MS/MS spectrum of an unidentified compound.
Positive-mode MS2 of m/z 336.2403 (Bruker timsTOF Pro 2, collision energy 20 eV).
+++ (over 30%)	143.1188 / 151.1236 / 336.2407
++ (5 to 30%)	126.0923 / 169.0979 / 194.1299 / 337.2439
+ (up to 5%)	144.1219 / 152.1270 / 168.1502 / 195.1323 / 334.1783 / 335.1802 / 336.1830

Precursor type [M+H]+; M(neutral) = 336.2403 - 1.0073 = 335.2330 Da.
The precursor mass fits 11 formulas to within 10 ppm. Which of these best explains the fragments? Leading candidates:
C14H30FN5O3 -0.7 ppm, 83%
C15H34N3O3P -2.3 ppm, 56%
C17H29N5O2 +2.7 ppm, 82%
C16H34ClN3O2 -2.8 ppm, 46%
Coverage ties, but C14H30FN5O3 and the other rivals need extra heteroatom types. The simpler C17H29N5O2 is right (+2.7 ppm; RDBE 6).
Candidate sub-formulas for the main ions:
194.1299 C10H16N3O+, loss of C7H14N2O
169.0979 C8H13N2O2+, loss of C9H17N3
168.1502 C9H18N3+, loss of C8H12N2O2
151.1236 C9H15N2+, loss of C8H15N3O2
143.1188 C7H15N2O+, loss of C10H15N3O
126.0923 C7H12NO+, loss of C10H18N4O
Rough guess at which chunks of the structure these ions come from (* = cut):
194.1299 *C(=O)NC(C)Cc1c(C)nn(C)c1C
169.0979 *C(=O)N1CCCC(CC(N)=O)C1
168.1502 *NC(C)Cc1c(C)nn(C)c1C
151.1236 *C(C)Cc1c(C)nn(C)c1C
Answer: C17H29N5O2, Cc1nn(C)c(C)c1CC(C)NC(=O)N1CCCC(CC(N)=O)C1
